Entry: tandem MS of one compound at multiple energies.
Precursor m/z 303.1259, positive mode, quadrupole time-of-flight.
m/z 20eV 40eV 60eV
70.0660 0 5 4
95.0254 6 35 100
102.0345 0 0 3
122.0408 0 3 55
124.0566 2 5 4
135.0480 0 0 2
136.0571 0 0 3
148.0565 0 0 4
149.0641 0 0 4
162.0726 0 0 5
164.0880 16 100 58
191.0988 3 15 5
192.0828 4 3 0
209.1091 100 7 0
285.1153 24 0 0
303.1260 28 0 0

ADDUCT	[M+H]+
FORMULA	C15H15FN4O2
SMILES	O=C(NC1CCCN(c2ccccc2F)C1=O)c1cn[nH]c1
